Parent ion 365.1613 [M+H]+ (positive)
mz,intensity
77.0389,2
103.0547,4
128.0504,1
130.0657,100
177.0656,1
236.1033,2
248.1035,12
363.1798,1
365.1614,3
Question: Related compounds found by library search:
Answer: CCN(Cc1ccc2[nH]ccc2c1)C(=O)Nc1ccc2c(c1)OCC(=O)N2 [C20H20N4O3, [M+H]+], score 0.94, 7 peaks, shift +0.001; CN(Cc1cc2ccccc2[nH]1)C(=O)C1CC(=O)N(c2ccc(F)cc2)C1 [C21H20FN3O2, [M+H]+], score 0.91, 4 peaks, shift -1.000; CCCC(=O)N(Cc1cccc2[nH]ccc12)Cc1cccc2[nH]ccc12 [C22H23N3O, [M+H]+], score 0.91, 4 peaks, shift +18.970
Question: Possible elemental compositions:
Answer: C20H20N4O3 (+1.3 ppm), C17H26F2O4S (+5.6 ppm), C15H18F2N8O (-8.6 ppm); 85 CHNOPSFCl formulas within 10 ppm
Question: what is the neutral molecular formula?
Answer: C20H20N4O3
Question: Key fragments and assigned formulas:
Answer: 248.1035 C12H14N3O3+; 130.0657 C9H8N+
Question: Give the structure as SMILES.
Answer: c1cc(CN(CC)C(=O)Nc2ccc3c(c2)NC(=O)CO3)cc2cc[nH]c12
Question: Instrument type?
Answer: Bruker timsTOF Pro 2
Question: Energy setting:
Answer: 20/40/60 eV combined
Question: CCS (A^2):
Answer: 190.0
